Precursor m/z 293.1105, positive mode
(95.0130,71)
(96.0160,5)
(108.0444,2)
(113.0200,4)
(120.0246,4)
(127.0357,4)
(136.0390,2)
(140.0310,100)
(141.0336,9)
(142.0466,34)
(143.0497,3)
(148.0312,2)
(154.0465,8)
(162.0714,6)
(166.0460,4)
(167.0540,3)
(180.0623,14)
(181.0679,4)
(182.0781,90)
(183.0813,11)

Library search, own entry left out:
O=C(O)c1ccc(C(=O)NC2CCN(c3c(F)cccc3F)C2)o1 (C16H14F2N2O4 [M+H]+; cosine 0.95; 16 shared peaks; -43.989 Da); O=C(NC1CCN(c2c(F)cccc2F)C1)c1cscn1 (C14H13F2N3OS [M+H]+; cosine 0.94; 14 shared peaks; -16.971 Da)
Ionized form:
[M+H]+
Which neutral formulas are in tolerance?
C10H20N4O2S2 (+1.6 ppm), C15H14F2N2O2 (+3.0 ppm), C9H16N4O7 (+4.5 ppm); 37 CHNOPSFCl formulas within 10 ppm
Formula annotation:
C15H14F2N2O2
Precursor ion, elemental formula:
C15H15F2N2O2+
Major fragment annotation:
182.0781 C10H10F2N+; 140.0310 C7H4F2N+; 95.0130 C5H3O2+
Molecular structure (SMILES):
O=C(NC1CCN(c2ccc(F)cc2F)C1)c1ccco1
Name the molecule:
N-[1-(2,4-difluorophenyl)pyrrolidin-3-yl]furan-2-carboxamide
Which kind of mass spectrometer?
Bruker timsTOF Pro 2
CE:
40 eV
Collision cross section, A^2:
161.1
